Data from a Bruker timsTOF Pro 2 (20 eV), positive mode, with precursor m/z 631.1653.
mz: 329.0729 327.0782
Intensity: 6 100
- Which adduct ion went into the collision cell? [2M+Na]+
- Give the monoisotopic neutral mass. 304.0882
- Which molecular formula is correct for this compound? C15H16N2O3S
- Ion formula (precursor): C30H32N4NaO6S2+
